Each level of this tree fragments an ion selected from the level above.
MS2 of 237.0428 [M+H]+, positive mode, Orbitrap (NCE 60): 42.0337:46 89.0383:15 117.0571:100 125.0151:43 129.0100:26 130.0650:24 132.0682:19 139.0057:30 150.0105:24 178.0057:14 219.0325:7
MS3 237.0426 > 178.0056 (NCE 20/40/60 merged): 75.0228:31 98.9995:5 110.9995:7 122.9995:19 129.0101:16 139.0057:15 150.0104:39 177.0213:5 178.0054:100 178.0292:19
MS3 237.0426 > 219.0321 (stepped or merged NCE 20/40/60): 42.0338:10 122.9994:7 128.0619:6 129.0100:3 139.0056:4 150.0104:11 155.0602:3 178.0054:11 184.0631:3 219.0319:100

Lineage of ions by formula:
C11H10ClN2O2+ -(C2H5NO)-> C9H5ClNO+
C11H10ClN2O2+ -(H2O)-> C11H8ClN2O+
Question: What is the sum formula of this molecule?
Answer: C11H9ClN2O2
Question: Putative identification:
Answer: 1-(4-chlorophenyl)-3-methyl-1H-pyrazole-4-carboxylic acid
Question: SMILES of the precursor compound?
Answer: Cc1nn(-c2ccc(Cl)cc2)cc1C(=O)O
